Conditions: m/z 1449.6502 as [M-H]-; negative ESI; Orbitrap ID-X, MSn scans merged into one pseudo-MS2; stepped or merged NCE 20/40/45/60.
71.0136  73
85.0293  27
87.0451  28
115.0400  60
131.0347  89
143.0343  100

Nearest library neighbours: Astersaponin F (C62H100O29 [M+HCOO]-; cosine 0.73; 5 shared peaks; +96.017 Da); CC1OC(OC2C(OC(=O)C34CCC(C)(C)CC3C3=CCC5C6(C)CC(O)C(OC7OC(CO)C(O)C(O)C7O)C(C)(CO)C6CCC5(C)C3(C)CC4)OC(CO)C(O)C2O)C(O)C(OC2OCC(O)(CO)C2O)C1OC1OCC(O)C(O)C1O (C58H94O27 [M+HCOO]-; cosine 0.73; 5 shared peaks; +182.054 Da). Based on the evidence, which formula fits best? C68H106O33. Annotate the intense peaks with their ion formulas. 143.0343 C6H7O4-; 131.0347 C5H7O4-; 71.0136 C3H3O2-. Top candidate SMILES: CC=C(C)C(=O)OC1C(OC(C)=O)C23C(O)OC4(CCC5C6(C)CCC(OC7OC(C(=O)O)C(O)C(OC8OC(CO)C(O)C(O)C8OC8OC(C)C(O)C(O)C8OC8OCC(O)C(O)C8O)C7OC7OC(CO)C(O)C(O)C7O)C(C)(C)C6CCC5(C)C4(C)CC2OC(C)=O)C3CC1(C)C.
